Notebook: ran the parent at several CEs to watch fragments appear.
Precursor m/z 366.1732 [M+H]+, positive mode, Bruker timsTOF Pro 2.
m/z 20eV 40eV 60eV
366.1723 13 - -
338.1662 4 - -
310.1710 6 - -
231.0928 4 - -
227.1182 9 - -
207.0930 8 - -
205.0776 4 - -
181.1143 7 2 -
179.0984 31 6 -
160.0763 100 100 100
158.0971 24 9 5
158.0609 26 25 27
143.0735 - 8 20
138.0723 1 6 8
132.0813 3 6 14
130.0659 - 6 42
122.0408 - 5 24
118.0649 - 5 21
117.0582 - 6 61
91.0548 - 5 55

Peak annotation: 179.0984 C10H12FN2+; 122.0408 C7H5FN+. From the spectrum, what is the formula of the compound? C20H20FN5O. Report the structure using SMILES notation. Cc1ccc(-n2cc(C(=O)N3CCN(c4ccccc4F)CC3)nn2)cc1.
